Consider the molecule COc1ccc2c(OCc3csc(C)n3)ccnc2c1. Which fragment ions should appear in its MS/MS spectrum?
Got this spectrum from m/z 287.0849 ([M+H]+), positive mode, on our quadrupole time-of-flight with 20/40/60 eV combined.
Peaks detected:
70.996 32
112.022 100
176.071 3
188.071 12
246.059 2
287.085 65
